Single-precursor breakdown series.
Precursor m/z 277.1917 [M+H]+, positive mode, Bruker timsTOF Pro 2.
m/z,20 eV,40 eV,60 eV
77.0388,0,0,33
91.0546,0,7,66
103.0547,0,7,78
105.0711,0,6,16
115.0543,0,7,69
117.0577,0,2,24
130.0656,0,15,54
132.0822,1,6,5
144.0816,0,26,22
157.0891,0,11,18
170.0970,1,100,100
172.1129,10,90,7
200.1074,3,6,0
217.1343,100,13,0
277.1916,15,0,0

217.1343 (C13H17N2O+) rules the low-energy spectrum, and 170.0970 (C12H12N+) rules the high-energy one.
Identify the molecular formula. C16H24N2O2
Translate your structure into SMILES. CC(C)OC(CN1CCC(C(N)=O)C1)c1ccccc1
